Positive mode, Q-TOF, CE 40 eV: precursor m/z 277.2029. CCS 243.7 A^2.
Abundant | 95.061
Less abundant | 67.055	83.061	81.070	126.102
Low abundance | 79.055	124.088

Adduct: [M+H]+
Formula: C15H24N4O
Fragments: 126.102 C6H12N3+; 95.061 C5H7N2+; 83.061 C4H7N2+; 81.070 C6H9+; 67.055 C5H7+
Smiles: CN(Cc1ccn(C)n1)C(=O)NC(C1CCC1)C1CC1
